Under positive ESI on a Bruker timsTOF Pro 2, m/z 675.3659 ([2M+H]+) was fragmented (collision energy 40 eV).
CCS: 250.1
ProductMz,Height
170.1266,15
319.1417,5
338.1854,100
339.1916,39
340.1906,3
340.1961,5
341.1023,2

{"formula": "C20H23N3O2", "smiles": "C1CNC(=O)N1C1CCN(C(=O)Cc2cccc3ccccc23)CC1"}
